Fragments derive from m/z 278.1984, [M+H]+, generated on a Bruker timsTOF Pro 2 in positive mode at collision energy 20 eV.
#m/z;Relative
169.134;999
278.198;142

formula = C14H23N5O
groups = tertiary amine, urea, pyrimidine
smiles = CN1CCCCC(CNC(=O)NCc2ncccn2)C1
